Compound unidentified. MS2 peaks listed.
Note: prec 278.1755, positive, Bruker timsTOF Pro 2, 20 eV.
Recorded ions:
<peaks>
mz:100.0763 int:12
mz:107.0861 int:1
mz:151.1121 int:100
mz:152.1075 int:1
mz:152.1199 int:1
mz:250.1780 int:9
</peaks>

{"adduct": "[M+H-NH3]+", "formula": "C16H26N2O3", "smiles": "CC1(C)CCC(=CC(=O)N2CC(OC)CC2C(N)=O)CC1"}
